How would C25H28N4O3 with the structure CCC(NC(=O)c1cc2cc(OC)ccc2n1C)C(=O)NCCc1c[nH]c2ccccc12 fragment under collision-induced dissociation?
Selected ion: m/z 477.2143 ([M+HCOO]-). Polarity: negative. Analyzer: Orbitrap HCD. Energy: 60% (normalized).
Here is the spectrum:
m/z: 41.998 | int: 8 | id: CNO-
m/z: 44.998 | int: 3
m/z: 99.055 | int: 3
m/z: 113.035 | int: 6
m/z: 127.050 | int: 100
m/z: 144.044 | int: 4
m/z: 145.040 | int: 19
m/z: 147.031 | int: 2
m/z: 159.091 | int: 6
m/z: 160.075 | int: 8
